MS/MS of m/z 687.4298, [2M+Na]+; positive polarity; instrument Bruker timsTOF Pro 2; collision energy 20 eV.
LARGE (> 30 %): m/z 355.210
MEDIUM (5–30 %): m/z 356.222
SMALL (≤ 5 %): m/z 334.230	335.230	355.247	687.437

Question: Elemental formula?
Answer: C18H28N4O2
Question: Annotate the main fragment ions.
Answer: 355.210 C18H28N4NaO2+
